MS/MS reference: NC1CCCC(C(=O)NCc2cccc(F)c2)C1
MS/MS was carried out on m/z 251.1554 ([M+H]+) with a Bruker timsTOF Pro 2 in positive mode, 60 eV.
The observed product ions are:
high (30-100%): m/z 83.030; 109.046
mid (5-30%): m/z 81.071
low (0-5%): m/z 79.055; 89.040
